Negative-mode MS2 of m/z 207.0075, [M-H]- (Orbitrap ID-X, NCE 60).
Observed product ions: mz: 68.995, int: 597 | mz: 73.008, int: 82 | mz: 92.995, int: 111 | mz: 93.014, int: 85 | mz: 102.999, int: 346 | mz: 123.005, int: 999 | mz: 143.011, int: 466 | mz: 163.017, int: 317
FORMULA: C8H4F4O2
NAME: 4-Fluoro-2-(trifluoromethyl)benzoic acid
SMILES: O=C(O)c1ccc(F)cc1C(F)(F)F
